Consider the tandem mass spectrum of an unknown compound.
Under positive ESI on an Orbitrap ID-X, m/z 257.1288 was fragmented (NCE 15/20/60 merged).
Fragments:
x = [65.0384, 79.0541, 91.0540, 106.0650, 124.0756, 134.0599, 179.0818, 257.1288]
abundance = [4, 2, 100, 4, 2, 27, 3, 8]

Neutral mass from [M+H]+: 257.1288 - 1.0073 = 256.1215 Da.
10 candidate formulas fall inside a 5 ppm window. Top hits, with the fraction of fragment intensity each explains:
C6H18FN6O2P +0.9 ppm, 95%
C8H16N8S -1.3 ppm, 79%
C15H16N2O2 +1.4 ppm, 100%
C12H17FN2O3 -3.1 ppm, 100%
C10H17ClN6 +4.7 ppm, 78%
Fragment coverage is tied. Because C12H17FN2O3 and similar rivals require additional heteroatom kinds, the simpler C15H16N2O2 is chosen (+1.4 ppm; RDBE 9).
Which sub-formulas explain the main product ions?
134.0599 C8H8NO+, loss of C7H9NO
106.0650 C7H8N+, loss of C8H9NO2
91.0540 C7H7+, loss of C8H10N2O2; benzyl/tropylium
So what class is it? Phenylmethylamines
Here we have TH34, C15H16N2O2, whose SMILES is c1ccccc1CNc1cc(C(=O)NO)ccc1C.
